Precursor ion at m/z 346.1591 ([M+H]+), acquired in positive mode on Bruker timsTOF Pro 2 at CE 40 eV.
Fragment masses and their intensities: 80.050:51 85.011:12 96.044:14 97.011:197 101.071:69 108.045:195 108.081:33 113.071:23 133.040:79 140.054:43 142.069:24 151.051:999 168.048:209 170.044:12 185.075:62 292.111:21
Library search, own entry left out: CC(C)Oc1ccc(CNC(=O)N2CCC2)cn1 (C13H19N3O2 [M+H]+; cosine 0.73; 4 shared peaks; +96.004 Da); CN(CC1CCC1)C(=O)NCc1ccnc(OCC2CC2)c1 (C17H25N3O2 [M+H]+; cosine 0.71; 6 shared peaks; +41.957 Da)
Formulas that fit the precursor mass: C18H23N3O2S (+2.1 ppm), C16H22F3N3S (+9.2 ppm), C23H23NS (-9.6 ppm); 59 CHNOPSFCl formulas within 10 ppm
Composition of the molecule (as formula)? C18H23N3O2S
Interpreted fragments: 168.048 C8H10NOS+; 151.051 C7H7N2O2+; 133.040 C7H5N2O+; 108.045 C6H6NO+; 97.011 C5H5S+
Translate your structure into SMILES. CCN(Cc1cccs1)C(=O)NCc1ccc(OCC2CC2)nc1
Compound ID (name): 1-{[6-(cyclopropylmethoxy)pyridin-3-yl]methyl}-3-ethyl-3-[(thiophen-2-yl)methyl]urea
